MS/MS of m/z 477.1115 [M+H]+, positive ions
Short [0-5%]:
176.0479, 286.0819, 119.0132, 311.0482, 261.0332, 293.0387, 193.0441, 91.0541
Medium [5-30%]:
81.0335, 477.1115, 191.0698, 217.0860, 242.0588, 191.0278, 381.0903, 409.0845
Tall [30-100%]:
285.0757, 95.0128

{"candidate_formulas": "C25H20N2O6S (0.0 ppm), C12H25ClF3N4O8P (-1.8 ppm), C12H25ClF4N6O3S2 (-2.5 ppm), C13H28F3N2O7PS2 (+3.1 ppm), C13H15ClF6N10O (+4.0 ppm); 223 CHNOPSFCl formulas within 5 ppm", "formula": "C25H20N2O6S", "precursor_ion": "C25H21N2O6S+", "rdbe": "17", "smiles": "COc1ccc(OC)c(C2C(C(=O)c3ccco3)=C(O)C(=O)N2c2nc3ccc(C)cc3s2)c1", "instrument": "Orbitrap ID-X", "collision_energy": "NCE 20/30/60 merged"}
